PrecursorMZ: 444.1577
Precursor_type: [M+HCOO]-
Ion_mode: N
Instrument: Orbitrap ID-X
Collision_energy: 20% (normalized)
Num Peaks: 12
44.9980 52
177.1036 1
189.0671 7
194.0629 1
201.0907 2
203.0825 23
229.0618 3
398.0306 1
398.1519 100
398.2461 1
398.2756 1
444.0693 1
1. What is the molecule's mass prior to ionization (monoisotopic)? 399.1594
2. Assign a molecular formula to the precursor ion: C22H23FN3O6-
3. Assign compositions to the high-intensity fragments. 398.1519 C21H21FN3O4-; 203.0825 C11H11N2O2-; 189.0671 C10H9N2O2-
4. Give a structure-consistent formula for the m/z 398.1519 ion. C21H21FN3O4-
5. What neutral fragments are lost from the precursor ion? CH2O2 (formic acid from the adduct) to 398.1519
6. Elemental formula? C21H22FN3O4
7. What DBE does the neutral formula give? 12
8. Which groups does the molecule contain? amide, methoxy, benzene ring, pyrimidine, aryl fluoride
9. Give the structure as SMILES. CC(NC(=O)Cn1c(=O)n(CC)c(=O)c2ccccc21)c1cc(F)ccc1OC
